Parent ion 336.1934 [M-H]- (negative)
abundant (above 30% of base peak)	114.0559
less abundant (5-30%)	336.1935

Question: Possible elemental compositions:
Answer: C17H27N3O4 (+1.5 ppm), C11H28N7O3P (+4.6 ppm), C15H24FN7O (-5.8 ppm), C15H26F3N3O2 (+8.8 ppm); 24 CHNOPSFCl formulas within 10 ppm
Question: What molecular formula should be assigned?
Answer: C17H27N3O4
Question: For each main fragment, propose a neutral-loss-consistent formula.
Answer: 114.0559 C5H8NO2-
Question: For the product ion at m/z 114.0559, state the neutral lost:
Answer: C12H18N2O2
Question: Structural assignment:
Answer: O=C(O)C1CCN(C(=O)NC2CCN(C(=O)C3CCCCC3)C2)C1
Question: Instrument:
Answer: Bruker timsTOF Pro 2
Question: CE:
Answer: 20 eV
Question: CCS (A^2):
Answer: 183.9
